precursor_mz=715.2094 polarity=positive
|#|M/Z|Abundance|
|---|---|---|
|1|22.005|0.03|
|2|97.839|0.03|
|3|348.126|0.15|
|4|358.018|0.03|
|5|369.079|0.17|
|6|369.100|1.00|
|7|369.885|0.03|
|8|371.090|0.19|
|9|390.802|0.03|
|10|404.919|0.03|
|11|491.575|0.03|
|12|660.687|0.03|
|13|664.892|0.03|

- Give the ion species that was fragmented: [2M+Na]+
- Which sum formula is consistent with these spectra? C16H18N4O3S
- MS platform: Bruker timsTOF Pro 2
- Collision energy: 40 eV
- CCS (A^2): 240.1
